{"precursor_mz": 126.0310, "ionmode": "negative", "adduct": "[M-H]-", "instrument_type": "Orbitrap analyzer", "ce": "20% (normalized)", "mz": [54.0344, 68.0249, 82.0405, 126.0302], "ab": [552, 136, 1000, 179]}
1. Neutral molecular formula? C4H5N3O2
2. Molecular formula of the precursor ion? C4H4N3O2-
3. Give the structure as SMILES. O=C(O)Cn1ccnn1
